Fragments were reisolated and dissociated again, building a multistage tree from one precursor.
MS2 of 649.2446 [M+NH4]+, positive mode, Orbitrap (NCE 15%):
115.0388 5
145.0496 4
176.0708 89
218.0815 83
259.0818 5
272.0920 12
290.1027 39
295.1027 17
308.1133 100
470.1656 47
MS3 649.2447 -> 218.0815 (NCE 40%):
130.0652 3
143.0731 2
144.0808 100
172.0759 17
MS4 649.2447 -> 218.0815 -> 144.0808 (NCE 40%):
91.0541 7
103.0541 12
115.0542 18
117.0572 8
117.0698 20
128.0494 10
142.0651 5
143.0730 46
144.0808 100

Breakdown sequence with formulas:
C27H41N2O16+ -(C15H29NO13)-> C12H12NO3+ -(C2H2O3)-> C10H10N+
FORMULA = C27H37NO16
SMILES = O=C(O)Cc1cn(C2OCC(OC3OC(CO)C(O)C(O)C3O)C(O)C2OC2OC(CO)C(O)C(O)C2O)c2ccccc12
